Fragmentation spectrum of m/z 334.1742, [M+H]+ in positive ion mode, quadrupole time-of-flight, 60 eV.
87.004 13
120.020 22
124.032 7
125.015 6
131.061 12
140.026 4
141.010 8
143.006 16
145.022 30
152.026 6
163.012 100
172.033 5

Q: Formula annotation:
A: C15H22F3N3O2
Q: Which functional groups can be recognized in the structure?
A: amide; alcohol; piperidine; pyrazole; trifluoromethyl
Q: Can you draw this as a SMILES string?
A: N1(C(=O)c2cnn(C(C)C)c2C(F)(F)F)CCC(C)(CO)CC1
Q: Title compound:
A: {4-methyl-1-[1-(propan-2-yl)-5-(trifluoromethyl)-1H-pyrazole-4-carbonyl]piperidin-4-yl}methanol
